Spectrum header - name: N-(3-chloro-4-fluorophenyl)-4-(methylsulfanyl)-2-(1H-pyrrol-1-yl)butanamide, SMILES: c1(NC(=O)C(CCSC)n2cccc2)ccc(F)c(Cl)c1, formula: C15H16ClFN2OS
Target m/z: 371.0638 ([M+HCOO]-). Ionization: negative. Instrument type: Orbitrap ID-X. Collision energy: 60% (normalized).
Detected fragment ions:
strong (>30%): 66.0343 46.9955
medium (5-30%): 144.0014
weak (<5%): 277.0536 169.9805 106.0656
